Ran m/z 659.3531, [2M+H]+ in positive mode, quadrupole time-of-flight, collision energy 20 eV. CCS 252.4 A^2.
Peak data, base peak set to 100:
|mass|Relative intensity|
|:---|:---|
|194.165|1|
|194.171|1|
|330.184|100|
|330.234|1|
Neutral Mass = 329.1739
Formula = C18H23N3O3
Smiles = Cc1cc(C)n(CC2CCN(C(=O)c3c(O)cccc3O)CC2)n1
